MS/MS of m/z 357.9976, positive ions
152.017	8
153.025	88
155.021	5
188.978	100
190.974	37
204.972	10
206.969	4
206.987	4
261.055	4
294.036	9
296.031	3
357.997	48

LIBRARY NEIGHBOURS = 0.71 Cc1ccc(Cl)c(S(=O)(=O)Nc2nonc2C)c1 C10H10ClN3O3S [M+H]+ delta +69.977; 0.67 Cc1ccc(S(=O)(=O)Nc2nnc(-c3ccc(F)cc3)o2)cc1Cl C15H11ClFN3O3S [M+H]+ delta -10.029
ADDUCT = [M+H-CH3OH]+
FORMULA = C15H16ClNO5S2
FRAGMENTS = 206.987 C7H8ClO3S+; 204.972 C7H6ClO3S+; 188.978 C7H6ClO2S+; 153.025 C7H7NOS+; 152.017 C7H6NOS+
SMILES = COC(=O)c1c(NS(=O)(=O)c2ccc(OC)c(Cl)c2)sc(C)c1C
INSTRUMENT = Bruker timsTOF Pro 2
COLLISION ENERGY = 20 eV
CCS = 176.3
